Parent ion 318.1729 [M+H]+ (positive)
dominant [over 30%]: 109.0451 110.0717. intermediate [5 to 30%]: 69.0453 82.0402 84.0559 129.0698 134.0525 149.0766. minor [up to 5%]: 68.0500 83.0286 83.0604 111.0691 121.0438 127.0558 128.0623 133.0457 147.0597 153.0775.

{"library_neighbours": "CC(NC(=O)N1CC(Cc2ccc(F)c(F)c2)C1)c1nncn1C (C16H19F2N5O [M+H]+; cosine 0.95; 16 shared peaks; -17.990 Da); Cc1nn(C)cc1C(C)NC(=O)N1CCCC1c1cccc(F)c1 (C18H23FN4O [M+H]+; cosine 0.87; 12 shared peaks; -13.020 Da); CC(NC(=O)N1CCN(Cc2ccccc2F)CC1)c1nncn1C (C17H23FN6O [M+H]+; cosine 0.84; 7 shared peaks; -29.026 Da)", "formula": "C16H20FN5O", "diagnostic_ions": "109.0451 = fluorobenzyl", "groups": "urea, benzene ring, pyrrolidine, aryl fluoride", "smiles": "CC(NC(=O)N1CCC(c2cccc(F)c2)C1)c1nncn1C", "name": "3-(3-fluorophenyl)-N-[1-(4-methyl-4H-1,2,4-triazol-3-yl)ethyl]pyrrolidine-1-carboxamide", "instrument": "Bruker timsTOF Pro 2", "collision_energy": "60 eV", "ccs": "178.8"}
